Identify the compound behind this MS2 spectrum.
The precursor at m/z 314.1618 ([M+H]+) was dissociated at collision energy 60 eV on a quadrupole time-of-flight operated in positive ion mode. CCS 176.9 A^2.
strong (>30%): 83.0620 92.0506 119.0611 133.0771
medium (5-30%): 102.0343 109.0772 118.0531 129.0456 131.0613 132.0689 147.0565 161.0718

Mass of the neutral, [M+H]+ basis: 314.1618 - 1.0073 = 313.1545 Da
The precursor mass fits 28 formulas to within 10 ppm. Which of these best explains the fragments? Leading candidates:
C16H19N5O2 +2.1 ppm, 88%
C11H20ClN9 +4.8 ppm, 80%
C11H17F2N9 -9.5 ppm, 84%
C14H18F3N5 +9.9 ppm, 84%
m/z 147.0565 fits C16H19N5O2 (as C8H7N2O+) and rules out C11H17F2N9.
C16H19N5O2 explains the most fragment signal, so it is taken as the formula (+2.1 ppm, 10 rings plus double bonds).
Main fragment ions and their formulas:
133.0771 C8H9N2+, loss of C8H11N3O2
132.0689 C8H8N2+, loss of C8H12N3O2
119.0611 C7H7N2+, loss of C9H13N3O2
92.0506 C6H6N+, loss of C10H14N4O2
83.0620 C4H7N2+, loss of C12H13N3O2
The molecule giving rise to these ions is Cc1cnn(CCNCC(=O)N2CC(=O)Nc3ccccc32)c1 (C16H19N5O2).
